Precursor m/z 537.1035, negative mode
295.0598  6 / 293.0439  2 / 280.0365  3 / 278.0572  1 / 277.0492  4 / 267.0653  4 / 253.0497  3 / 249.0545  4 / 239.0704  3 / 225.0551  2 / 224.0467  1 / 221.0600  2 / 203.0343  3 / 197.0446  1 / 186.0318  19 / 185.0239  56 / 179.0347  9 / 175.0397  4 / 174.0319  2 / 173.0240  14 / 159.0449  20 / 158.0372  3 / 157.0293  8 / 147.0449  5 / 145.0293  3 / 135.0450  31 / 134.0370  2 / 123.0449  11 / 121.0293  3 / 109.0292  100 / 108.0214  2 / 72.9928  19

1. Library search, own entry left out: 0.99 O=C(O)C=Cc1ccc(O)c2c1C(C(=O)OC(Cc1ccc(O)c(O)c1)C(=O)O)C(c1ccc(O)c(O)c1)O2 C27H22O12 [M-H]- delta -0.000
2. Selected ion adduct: [M-H]-
3. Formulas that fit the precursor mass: C21H20F6N4O4S (-0.3 ppm), C27H22O12 (-0.6 ppm), C37H15FN2O2 (-1.8 ppm), C20H27F5O7S2 (-2.0 ppm); 361 CHNOPSFCl formulas within 5 ppm
4. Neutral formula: C27H22O12
5. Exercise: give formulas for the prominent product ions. 185.0239 C11H5O3-, 135.0450 C8H7O2-, 109.0292 C6H5O2-
6. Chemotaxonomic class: Phenylpropanoids and polyketides > 2-arylbenzofuran flavonoids
7. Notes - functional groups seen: carboxylic acid; ester; phenol; benzene ring
8. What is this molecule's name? Lithospermic acid
9. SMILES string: O=C(C=Cc1ccc(O)c2c1C(C(=O)O)C(c1ccc(O)c(O)c1)O2)OC(Cc1ccc(O)c(O)c1)C(=O)O
10. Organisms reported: Salvia miltiorrhiza, Lithospermum erythrorhizon and 6 more
11. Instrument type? Orbitrap ID-X
12. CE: NCE 60
